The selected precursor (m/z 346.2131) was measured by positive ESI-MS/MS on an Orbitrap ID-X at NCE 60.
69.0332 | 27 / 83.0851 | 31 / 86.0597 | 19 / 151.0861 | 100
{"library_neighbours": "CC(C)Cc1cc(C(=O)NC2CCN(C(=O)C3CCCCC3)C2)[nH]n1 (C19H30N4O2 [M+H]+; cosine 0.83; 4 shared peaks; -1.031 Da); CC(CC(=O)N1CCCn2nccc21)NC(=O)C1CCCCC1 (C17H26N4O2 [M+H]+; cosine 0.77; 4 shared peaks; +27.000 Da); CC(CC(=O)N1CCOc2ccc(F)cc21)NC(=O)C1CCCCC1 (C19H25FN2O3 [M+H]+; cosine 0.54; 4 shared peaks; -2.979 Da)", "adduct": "[M+H]+", "formula": "C19H27N3O3", "fragments": "151.0861 C8H11N2O+, 86.0597 C4H8NO+, 83.0851 C6H11+, 69.0332 C4H5O+", "smiles": "Cc1cnc2c(c1)N(C(=O)CC(C)NC(=O)C1CCCCC1)CCO2"}
